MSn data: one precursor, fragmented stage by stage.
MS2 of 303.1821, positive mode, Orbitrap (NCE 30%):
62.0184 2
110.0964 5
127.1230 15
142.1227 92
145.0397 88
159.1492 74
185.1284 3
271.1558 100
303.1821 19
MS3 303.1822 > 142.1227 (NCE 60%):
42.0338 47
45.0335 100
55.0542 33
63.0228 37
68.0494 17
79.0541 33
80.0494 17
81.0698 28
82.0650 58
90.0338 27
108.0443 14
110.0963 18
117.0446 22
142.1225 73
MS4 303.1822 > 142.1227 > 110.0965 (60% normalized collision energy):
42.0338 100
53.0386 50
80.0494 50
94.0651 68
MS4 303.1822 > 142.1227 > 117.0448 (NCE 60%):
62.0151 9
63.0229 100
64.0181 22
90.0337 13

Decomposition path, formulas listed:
C16H23N4O2+ -(C8H7N3O)-> C8H16NO+ -(CH4O)-> C7H12N+
Adduct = [M+H]+
Formula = C16H22N4O2
Smiles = COCC1(CNC(=O)c2c[nH]c3ncccc23)CCNCC1
